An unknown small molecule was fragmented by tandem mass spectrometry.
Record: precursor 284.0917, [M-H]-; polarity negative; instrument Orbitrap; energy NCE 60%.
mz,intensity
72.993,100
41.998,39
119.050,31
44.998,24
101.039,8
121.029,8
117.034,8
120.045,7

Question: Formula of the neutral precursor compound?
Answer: C16H15NO4
Question: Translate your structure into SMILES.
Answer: O=C(NC(c1ccccc1)C(O)C(=O)O)c1ccccc1
